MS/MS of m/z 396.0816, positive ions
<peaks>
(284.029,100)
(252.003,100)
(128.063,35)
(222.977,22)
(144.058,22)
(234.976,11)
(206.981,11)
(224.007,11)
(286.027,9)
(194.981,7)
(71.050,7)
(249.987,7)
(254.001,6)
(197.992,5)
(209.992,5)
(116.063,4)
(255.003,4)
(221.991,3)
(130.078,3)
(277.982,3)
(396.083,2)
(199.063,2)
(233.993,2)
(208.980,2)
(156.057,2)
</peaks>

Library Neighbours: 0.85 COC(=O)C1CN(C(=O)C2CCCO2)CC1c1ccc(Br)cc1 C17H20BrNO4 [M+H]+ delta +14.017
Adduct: [M+H]+
Neutral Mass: 395.0732
Formula: C18H22BrNO4
Smiles: COC(=O)C1CN(C(=O)CC2CCCO2)CC1c1ccc(Br)cc1
Instrument: Bruker timsTOF Pro 2
Collision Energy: 40 eV
Ccs: 189.2
